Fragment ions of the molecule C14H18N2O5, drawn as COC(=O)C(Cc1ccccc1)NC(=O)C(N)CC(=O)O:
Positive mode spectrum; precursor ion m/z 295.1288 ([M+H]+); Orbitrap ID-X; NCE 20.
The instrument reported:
Peak m/z | 70.0287 | 88.0393 | 120.0809 | 121.0649 | 130.0653 | 131.0492 | 163.0755 | 175.0868 | 180.1021 | 190.0865 | 200.0708 | 217.0974 | 218.0814 | 228.0658 | 235.1079 | 245.0922 | 260.0918 | 277.1187 | 295.1291
norm. int. | 30 | 138 | 437 | 25 | 20 | 23 | 48 | 203 | 999 | 23 | 247 | 74 | 30 | 29 | 604 | 41 | 135 | 22 | 26
assignment | C3H4NO+ | C3H6NO2+ | C8H10N+ | C8H9O+ | C9H8N+ | C9H7O+ | C10H11O2+ | C10H11N2O+ | C10H14NO2+ | C11H12NO2+ | C12H10NO2+ | C12H13N2O2+ | C12H12NO3+ | C13H10NO3+ | C12H15N2O3+ | C13H13N2O3+ | C14H14NO4+ | C14H17N2O4+ | C14H19N2O5+
